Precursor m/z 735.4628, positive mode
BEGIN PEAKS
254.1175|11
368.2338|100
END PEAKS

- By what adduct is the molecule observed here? [2M+H]+
- Formula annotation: C22H29N3O2
- Which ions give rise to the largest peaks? 368.2338 C22H30N3O2+; 254.1175 C16H16NO2+
- Putative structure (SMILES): CCOc1ccccc1C(=O)Nc1ccc(CN2CCN(CC)CC2)cc1
- Instrument: Bruker timsTOF Pro 2
- CE: 20 eV
- CCS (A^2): 275.0
